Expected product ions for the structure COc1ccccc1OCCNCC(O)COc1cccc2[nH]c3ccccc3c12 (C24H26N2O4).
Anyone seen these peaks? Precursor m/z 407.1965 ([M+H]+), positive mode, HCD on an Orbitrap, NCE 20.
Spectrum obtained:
{86.060, 3} C4H8NO+
{100.076, 36} C5H10NO+
{151.075, 3} C9H11O2+
{180.102, 15} C10H14NO2+
{184.076, 3} C12H10NO+
{196.076, 9} C13H10NO+
{206.118, 12} C12H16NO2+
{210.091, 5} C14H12NO+
{222.092, 49} C15H12NO+
{224.129, 90} C12H18NO3+
{283.145, 55} C17H19N2O2+
{407.197, 100} C24H27N2O4+
